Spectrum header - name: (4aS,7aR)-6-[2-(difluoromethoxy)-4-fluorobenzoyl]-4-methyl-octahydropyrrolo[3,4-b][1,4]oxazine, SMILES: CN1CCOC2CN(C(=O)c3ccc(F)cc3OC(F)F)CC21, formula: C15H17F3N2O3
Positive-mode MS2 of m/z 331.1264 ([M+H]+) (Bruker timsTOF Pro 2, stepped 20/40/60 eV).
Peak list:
189.0166 100 C8H4F3O2+
139.0195 85 C7H4FO2+
331.1269 62 C15H18F3N2O3+
311.1207 51 C15H17F2N2O3+
141.0162 30
113.0202 27 C6H3F2+
126.0919 8 C7H12NO+
111.0244 5 C6H4FO+
173.1092 5
99.0682 4 C5H9NO+
83.0293 4 C5H4F+
256.0590 4 C12H9F3NO2+
112.0759 4 C6H10NO+
82.0652 3 C5H8N+
263.1193 3 C14H16FN2O2+
86.0601 2 C4H8NO+
CCS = 172.4
